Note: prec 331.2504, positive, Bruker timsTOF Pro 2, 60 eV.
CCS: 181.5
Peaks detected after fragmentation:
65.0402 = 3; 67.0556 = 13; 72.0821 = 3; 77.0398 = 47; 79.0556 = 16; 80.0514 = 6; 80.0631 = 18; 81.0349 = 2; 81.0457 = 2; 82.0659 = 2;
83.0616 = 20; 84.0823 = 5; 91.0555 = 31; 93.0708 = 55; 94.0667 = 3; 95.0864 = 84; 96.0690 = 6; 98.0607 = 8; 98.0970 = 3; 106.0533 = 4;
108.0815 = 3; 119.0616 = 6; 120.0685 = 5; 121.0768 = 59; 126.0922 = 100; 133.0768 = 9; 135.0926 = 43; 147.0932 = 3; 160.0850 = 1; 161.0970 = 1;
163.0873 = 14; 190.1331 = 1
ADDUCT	[M+H]+
NEUTRAL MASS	330.2420
PRECURSOR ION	C19H31N4O+
FRAGMENTS	126.0922 C7H12NO+, 121.0768 C7H9N2+, 95.0864 C7H11+, 93.0708 C7H9+, 77.0398 C6H5+
FORMULA	C19H30N4O
GROUPS	lactam; secondary amine; imidazole
SMILES	CCN1C(=O)CCC(CNC(C2CC2)C2CC2)C1c1nccn1C
